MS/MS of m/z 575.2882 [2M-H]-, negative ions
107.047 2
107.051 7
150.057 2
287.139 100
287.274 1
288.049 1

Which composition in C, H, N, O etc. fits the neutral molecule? C16H20N2O3. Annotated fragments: 287.139 C16H19N2O3-; 107.051 C7H7O-. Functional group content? amide, phenol, benzene ring. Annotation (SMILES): CCc1noc(CC)c1CNC(=O)c1ccc(O)cc1C. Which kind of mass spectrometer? Bruker timsTOF Pro 2. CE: stepped 20/40/60 eV. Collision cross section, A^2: 255.8.
